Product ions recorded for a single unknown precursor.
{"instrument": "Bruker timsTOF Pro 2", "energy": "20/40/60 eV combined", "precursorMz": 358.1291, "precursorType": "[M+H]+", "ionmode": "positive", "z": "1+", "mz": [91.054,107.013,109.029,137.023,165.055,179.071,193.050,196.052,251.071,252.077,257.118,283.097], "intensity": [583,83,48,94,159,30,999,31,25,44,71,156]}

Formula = C19H19NO6
Smiles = COc1cc(C(=O)NCC(=O)OCc2ccccc2)cc2c1OCCO2
